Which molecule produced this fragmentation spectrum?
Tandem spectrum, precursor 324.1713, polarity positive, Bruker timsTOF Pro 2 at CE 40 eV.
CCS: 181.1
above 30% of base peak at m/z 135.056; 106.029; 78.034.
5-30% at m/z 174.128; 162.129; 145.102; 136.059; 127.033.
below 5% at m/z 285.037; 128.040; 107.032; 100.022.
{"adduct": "[M+H]+", "neutral_mass": "323.1634", "precursor_ion": "C19H22N3O2+", "fragments": "135.056 C7H7N2O+; 106.029 C6H4NO+; 78.034 C5H4N+", "formula": "C19H21N3O2", "groups": "amide; benzene ring; pyridine; pyrrolidine", "smiles": "Cc1ccccc1C1CCN(C(=O)CNC(=O)c2ccccn2)C1"}
